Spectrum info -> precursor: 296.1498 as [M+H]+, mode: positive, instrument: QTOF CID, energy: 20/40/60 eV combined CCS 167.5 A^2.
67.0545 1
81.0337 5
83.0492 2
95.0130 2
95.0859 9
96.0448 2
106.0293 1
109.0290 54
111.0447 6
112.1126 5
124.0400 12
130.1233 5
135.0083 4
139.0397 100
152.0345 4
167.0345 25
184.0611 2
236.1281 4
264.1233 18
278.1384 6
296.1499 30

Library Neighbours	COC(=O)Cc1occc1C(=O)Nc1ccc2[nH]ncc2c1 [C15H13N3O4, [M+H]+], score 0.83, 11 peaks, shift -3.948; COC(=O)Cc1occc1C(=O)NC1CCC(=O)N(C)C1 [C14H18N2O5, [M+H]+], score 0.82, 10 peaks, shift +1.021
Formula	C15H21NO5
Precursor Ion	C15H22NO5+
Rdbe	6
Smiles	OCC1CCCCC1NC(=O)c1ccoc1CC(=O)OC
Name	methyl 2-(3-{[2-(hydroxymethyl)cyclohexyl]carbamoyl}furan-2-yl)acetate
